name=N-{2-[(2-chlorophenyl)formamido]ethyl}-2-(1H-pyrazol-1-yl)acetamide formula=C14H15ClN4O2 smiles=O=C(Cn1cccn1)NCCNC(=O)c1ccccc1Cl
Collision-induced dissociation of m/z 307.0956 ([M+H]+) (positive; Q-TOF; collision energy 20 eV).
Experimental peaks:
138.9952 = 100, 151.0985 = 63, 152.0827 = 47, 182.0375 = 37, 199.0642 = 20, 221.0487 = 7, 289.0851 = 41, 307.0962 = 69
